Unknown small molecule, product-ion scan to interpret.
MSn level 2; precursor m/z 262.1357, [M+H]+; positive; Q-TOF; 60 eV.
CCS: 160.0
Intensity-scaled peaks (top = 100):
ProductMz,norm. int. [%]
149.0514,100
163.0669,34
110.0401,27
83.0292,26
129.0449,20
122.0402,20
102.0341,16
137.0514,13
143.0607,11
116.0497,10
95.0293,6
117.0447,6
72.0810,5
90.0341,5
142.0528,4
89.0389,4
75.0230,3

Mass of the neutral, [M+H]+ basis: 262.1357 - 1.0073 = 261.1284 Da
Note: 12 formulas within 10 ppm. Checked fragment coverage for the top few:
C14H16FN3O +2.6 ppm, 100%
C17H15N3 +7.0 ppm, 27%
C7H13F2N9 +8.5 ppm, 93%
C9H19N5O2S +9.5 ppm, 28%
Looks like C14H16FN3O is the answer: fragments fit, +2.6 ppm, RDBE 8.
Fragment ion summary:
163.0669 C9H8FN2+, loss of C5H9NO
149.0514 C8H6FN2+, loss of C6H11NO
143.0607 C9H7N2+, loss of C5H10FNO
137.0514 C7H6FN2+, loss of C7H11NO
129.0449 C8H5N2+, loss of C6H12FNO
116.0497 C8H6N+, loss of C6H11FN2O
102.0341 C7H4N+, loss of C7H13FN2O
Fragment-to-structure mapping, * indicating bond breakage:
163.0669 *CCc1nc2c(F)cccc2[nH]1
149.0514 *Cc1nc2c(F)cccc2[nH]1
143.0607 *CCc1nc2c(*)cccc2[nH]1
137.0514 *c1nc2c(F)cccc2[nH]1
In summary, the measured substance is O=C(CCc1nc2c(F)cccc2[nH]1)N1CCCC1, of composition C14H16FN3O.
